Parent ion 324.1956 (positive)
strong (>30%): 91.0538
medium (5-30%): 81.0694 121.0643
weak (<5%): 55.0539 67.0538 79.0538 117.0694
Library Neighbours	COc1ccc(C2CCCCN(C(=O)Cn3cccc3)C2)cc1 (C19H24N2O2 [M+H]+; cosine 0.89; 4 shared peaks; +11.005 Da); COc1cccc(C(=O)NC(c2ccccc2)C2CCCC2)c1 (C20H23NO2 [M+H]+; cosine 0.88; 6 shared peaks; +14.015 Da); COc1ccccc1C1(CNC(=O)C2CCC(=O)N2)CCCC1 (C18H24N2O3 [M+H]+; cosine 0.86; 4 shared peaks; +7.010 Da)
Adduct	[M+H]+
Candidate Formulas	C21H25NO2 (-0.6 ppm), C15H31Cl2N3 (-3.7 ppm), C14H22FN7O (+4.1 ppm), C18H26FNO3 (-4.2 ppm); 12 CHNOPSFCl formulas within 5 ppm
Formula	C21H25NO2
Fragments	121.0643 C8H9O+, 91.0538 C7H7+, 81.0694 C6H9+
Instrument	Orbitrap ID-X
Collision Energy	NCE 60
